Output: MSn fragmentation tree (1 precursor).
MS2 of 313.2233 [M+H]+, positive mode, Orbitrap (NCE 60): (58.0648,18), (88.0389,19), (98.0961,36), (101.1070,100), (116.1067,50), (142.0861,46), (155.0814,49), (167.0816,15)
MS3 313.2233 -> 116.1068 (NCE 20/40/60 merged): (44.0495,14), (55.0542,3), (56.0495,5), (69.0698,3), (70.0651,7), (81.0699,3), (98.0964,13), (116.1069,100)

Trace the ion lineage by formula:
C15H29N4O3+ -(C9H15N3O2)-> C6H14NO+
formula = C15H28N4O3
smiles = CN1CCN(C(=O)CCNC(=O)N2CCCC(CO)C2)CC1
